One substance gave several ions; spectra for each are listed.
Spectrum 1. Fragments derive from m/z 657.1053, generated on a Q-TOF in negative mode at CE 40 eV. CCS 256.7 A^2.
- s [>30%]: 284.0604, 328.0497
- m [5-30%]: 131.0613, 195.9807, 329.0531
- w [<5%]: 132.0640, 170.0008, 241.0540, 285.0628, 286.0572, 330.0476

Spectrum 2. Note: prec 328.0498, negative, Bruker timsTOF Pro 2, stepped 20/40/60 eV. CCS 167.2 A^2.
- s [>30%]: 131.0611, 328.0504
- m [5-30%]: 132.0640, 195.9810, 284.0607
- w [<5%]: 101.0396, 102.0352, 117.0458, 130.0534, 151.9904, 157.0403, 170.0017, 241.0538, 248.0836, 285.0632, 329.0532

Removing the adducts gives 329.0563 from 657.1053 as [2M-H]-; 329.0571 from 328.0498 as [M-H]-.
- Predicted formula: C16H12ClN3O3
- Note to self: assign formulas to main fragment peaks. from the [M-H]- precursor, 284.0607 C15H11ClN3O-; 195.9810 C8H3ClNO3-; 131.0611 C8H7N2-; 130.0534 C8H6N2-
- Predicted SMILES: O=C(Cc1n[nH]c2ccccc12)Nc1cc(Cl)cc(C(=O)O)c1
